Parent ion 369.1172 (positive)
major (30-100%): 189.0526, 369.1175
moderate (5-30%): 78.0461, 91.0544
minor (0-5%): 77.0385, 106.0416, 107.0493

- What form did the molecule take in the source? [M+H]+
- Formula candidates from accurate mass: C16H15F3N4O3 (+0.8 ppm), C11H22ClN6O4P (-8.0 ppm), C22H21FS2 (+8.3 ppm), C13H25Cl2F3N2S (+8.6 ppm), C12H19F3N6S2 (+9.4 ppm); 126 CHNOPSFCl formulas within 10 ppm
- Molecular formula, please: C16H15F3N4O3
- Formula, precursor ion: C16H16F3N4O3+
- Exercise: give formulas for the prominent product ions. 189.0526 C9H8F3O+; 107.0493 C7H7O+; 91.0544 C7H7+
- Fragment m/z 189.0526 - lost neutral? C7H8N4O2
- Which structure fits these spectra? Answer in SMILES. Cn1c(=O)c2c(ncn2Cc2cccc(OCC(F)(F)F)c2)n(C)c1=O
- Instrument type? Bruker timsTOF Pro 2
- Collision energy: stepped 20/40/60 eV
- CCS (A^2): 183.2
